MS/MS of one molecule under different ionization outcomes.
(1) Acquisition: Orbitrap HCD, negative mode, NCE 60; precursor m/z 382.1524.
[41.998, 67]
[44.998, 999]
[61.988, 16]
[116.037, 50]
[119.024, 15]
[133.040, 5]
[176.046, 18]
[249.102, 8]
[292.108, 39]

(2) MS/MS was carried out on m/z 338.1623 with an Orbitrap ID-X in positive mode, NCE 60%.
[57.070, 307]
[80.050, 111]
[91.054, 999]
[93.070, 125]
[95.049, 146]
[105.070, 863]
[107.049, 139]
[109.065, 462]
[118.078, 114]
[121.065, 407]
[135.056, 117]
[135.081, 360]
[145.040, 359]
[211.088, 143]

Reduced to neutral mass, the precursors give 337.1542 from 382.1524 as [M+HCOO]-, 337.1550 from 338.1623 as [M+H]+.
Formula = C18H19N5O2
Fragments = from the [M+HCOO]- precursor, 292.108 C17H14N3O2-, 41.998 CNO-
Smiles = CC(C)(C)c1ccc(Oc2nnnn2-c2ccc(C(N)=O)cc2)cc1
